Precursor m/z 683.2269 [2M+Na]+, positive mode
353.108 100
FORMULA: C15H17F3N2O3
FRAGMENTS: 353.108 C15H17F3N2NaO3+
RDBE: 7
INSTRUMENT: Bruker timsTOF Pro 2
COLLISION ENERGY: 20/40/60 eV combined
CCS: 237.0
